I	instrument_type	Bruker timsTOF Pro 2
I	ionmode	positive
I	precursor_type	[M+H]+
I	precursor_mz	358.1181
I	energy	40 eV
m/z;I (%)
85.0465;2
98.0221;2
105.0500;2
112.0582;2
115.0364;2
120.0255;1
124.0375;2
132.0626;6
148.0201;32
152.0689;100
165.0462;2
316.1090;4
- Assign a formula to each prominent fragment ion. 316.1090 C14H14F4N3O+, 152.0689 C6H9F3N+, 132.0626 C6H8F2N+
- m/z 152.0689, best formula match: C6H9F3N+
- Give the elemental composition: C16H15F4N3O2
- Which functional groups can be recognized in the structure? amide, nitrile, benzene ring, piperidine, trifluoromethyl, aryl fluoride
- SMILES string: C(F)(F)(F)C1CCC(NC(=O)c2ccc(F)c(C#N)c2)CN1C(C)=O
